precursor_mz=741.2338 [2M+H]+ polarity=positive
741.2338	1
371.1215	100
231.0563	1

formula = C15H22N4O3S2
groups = sulfonamide; piperidine; thiophene
smiles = CC(C)(C)c1ccc(S(=O)(=O)N2CCC(c3nc(=O)[nH][nH]3)CC2)s1
instrument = Bruker timsTOF Pro 2
collision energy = 20 eV
ccs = 270.6
